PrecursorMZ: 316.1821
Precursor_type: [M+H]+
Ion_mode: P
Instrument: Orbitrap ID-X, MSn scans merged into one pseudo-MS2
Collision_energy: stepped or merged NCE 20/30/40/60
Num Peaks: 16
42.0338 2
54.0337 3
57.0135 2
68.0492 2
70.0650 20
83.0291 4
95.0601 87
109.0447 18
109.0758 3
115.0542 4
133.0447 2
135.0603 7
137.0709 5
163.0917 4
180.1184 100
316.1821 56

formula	C18H22FN3O
groups	amide, benzene ring, pyrrolidine, pyrazole, aryl fluoride
smiles	Cn1cc(CCC(=O)N2CCCC2Cc2cccc(F)c2)cn1
name	1-{2-[(3-fluorophenyl)methyl]pyrrolidin-1-yl}-3-(1-methyl-1H-pyrazol-4-yl)propan-1-one
